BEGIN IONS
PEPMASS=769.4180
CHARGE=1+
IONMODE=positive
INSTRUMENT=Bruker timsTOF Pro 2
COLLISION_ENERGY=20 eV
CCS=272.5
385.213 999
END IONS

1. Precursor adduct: [2M+H]+
2. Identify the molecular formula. C22H28N2O4
3. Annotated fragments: 385.213 C22H29N2O4+
